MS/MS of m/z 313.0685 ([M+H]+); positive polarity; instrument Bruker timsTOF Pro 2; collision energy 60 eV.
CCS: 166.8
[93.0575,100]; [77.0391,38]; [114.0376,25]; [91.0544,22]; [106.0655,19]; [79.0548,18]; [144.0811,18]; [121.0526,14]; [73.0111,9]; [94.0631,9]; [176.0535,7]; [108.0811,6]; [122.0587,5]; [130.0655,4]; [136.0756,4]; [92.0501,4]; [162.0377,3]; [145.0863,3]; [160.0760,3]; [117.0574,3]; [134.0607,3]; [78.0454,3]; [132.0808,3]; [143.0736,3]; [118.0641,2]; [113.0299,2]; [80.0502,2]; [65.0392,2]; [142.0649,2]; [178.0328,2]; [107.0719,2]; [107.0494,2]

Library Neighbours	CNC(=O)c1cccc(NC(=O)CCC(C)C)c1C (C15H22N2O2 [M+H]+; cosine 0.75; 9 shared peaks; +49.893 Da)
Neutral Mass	312.0602
Candidate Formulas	C8H11F3N6O2S (-1.3 ppm), C13H16N2O3S2 (+3.2 ppm), C11H18FO5PS (+5.0 ppm), C15H12ClF3N2 (-9.3 ppm); 75 CHNOPSFCl formulas within 10 ppm
Formula	C13H16N2O3S2
Fragments	121.0526 C7H7NO+, 114.0376 C5H8NS+, 108.0811 C7H10N+, 106.0655 C7H8N+, 93.0575 C6H7N+, 91.0544 C7H7+, 79.0548 C6H7+, 77.0391 C6H5+
Diagnostic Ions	77.0391 = phenyl
Smiles	COc1cc(C)ccc1NS(=O)(=O)c1sc(C)nc1C
